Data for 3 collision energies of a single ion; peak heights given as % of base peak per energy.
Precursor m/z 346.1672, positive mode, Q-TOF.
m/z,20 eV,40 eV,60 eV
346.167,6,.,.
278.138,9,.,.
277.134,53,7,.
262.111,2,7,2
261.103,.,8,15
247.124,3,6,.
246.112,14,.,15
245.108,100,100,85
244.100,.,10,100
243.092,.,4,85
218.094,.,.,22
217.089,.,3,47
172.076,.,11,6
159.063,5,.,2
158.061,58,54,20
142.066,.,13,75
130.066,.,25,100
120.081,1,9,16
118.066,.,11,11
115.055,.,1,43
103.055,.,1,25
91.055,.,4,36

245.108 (C17H13N2+) is most intense at low collision energy but is overtaken by 130.066 (C9H8N+) at high collision energy.
{"adduct": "[M+H]+", "fragments": "277.134 C18H17N2O+, 261.103 C17H13N2O+, 245.108 C17H13N2+, 244.100 C17H12N2+, 243.092 C17H11N2+, 217.089 C16H11N+, 172.076 C11H10NO+, 158.061 C10H8NO+", "formula": "C20H19N5O", "smiles": "COc1nc2ccccc2cc1CNc1cccc(Cn2cnnc2)c1"}
